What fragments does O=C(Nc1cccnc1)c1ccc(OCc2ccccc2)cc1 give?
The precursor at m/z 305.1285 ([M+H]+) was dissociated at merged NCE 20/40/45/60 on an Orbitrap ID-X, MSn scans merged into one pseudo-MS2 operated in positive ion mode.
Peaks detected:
                   mz    Relative intensity                   ion
=================================================================
             305.1282                   100           C19H17N2O2+
             214.0737                    38           C12H10N2O2+
             186.0787                     2            C11H10N2O+
             185.0709                     4             C11H9N2O+
             121.0395                    10              C6H5N2O+
             121.0283                    34               C7H5O2+
             111.0440                     6
              96.0442                     8
              94.0524                    62               C5H6N2+
              93.0446                     3               C5H5N2+
              91.0540                    40                 C7H7+
              67.0415                    32
              65.0385                    27                 C5H5+
              41.0260                     2
